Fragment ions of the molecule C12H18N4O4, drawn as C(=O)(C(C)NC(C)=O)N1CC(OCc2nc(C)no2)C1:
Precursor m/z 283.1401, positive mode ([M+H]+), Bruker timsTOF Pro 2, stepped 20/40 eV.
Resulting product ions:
BEGIN PEAKS
86.060 → 0.22
95.060 → 0.08
114.057 → 0.19
114.101 → 0.15
115.108 → 0.08
141.067 → 0.07
152.081 → 0.07
153.067 → 0.27
170.093 → 0.27
180.076 → 0.08
198.090 → 0.06
283.140 → 1.00
END PEAKS
